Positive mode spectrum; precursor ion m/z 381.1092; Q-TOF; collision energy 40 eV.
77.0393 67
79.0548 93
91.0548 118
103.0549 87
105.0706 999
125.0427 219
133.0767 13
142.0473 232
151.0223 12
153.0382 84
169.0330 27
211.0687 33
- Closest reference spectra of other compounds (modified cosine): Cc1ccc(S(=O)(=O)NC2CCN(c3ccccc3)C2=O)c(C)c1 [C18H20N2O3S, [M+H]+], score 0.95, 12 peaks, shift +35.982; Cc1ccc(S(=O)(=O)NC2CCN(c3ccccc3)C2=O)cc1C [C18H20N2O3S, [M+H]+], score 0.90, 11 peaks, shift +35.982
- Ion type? [M+H]+
- Give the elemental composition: C18H18F2N2O3S
- Sum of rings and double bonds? 10
- What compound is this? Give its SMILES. Cc1ccc(S(=O)(=O)NC2CCN(c3c(F)cccc3F)C2=O)c(C)c1
